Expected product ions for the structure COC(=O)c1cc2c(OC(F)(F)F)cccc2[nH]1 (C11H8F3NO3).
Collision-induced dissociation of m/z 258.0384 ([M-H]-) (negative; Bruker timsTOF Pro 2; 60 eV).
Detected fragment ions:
- Weak (≤ 5 %): 172.0409 [C10H6NO2-]
- Medium (5–30 %): 133.0333,134.0408
- Strong (> 30 %): 84.9910 [CF3O-],113.0278
